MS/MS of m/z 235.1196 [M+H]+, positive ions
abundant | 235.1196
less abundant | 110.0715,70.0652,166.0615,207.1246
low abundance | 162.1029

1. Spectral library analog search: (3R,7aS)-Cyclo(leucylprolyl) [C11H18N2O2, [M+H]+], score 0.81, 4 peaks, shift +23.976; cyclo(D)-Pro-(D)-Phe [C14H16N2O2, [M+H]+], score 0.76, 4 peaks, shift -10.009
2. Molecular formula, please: C11H14N4O2
3. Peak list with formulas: 207.1246 C10H15N4O+; 166.0615 C7H8N3O2+; 162.1029 C9H12N3+; 110.0715 C5H8N3+; 70.0652 C4H8N+
4. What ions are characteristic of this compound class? 110.0715 = histidine immonium; 70.0652 = pyrrolinium (proline/pyrrolidine immonium)
5. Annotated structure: O=C1NC(Cc2cnc[nH]2)C(=O)N2CCCC12
6. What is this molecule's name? Cyclo(his-pro)
7. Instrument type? Orbitrap ID-X
8. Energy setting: NCE 20
